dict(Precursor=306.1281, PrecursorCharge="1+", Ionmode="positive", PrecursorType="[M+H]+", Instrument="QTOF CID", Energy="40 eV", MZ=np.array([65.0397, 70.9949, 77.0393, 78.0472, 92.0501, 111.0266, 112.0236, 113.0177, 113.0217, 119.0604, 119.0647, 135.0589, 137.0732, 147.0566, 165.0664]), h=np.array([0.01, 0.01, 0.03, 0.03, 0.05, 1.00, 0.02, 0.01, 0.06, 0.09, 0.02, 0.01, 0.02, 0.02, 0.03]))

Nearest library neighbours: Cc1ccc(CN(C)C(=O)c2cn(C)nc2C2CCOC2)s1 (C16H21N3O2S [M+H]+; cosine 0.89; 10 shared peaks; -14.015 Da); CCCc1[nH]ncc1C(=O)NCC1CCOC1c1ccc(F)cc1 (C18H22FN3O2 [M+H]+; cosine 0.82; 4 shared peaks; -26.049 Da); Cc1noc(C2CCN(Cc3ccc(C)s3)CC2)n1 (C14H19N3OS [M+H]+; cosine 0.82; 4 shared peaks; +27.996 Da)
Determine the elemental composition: C15H19N3O2S
Which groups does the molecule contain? amide; thiophene; pyrazole
Identify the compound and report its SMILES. O1CCC(c2n[nH]cc2C(=O)N(C)Cc2ccc(C)s2)C1
Record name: N-methyl-N-[(5-methylthiophen-2-yl)methyl]-3-(oxolan-3-yl)-1H-pyrazole-4-carboxamide
